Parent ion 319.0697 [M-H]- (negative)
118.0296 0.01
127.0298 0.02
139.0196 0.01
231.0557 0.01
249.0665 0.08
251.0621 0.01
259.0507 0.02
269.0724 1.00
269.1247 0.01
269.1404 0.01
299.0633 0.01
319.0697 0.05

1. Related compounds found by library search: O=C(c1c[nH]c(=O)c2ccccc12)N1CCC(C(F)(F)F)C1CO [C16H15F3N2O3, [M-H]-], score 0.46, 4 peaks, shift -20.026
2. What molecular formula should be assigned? C16H11F3N2O2
3. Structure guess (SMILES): N#Cc1ccc(CNC(=O)c2ccccc2OC(F)F)c(F)c1
4. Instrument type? Orbitrap ID-X
5. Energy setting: 15% (normalized)
